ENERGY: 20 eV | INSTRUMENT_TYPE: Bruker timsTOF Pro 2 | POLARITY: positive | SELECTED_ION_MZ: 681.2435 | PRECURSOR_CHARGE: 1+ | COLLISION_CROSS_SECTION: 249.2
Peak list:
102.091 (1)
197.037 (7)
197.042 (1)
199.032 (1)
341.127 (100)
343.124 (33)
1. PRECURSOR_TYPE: [2M+H]+
2. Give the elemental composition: C16H21ClN2O4
3. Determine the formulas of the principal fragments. 341.127 C16H22ClN2O4+; 197.037 C10H10ClO2+
4. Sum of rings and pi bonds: 7
5. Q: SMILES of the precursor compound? O=C(NCc1cc(Cl)c2c(c1)OCCCO2)NCC1CCOC1
